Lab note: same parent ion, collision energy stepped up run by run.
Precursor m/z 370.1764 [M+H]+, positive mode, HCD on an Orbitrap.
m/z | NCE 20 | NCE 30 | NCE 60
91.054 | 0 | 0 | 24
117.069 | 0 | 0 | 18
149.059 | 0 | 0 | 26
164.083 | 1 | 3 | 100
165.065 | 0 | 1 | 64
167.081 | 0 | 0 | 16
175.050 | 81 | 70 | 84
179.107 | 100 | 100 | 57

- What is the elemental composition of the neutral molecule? C20H23N3O4
- Structure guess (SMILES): Cn1c(=O)[nH]c2ccc(C(=O)NC(C)c3cc(OC)c(OC)cc3C)cc21
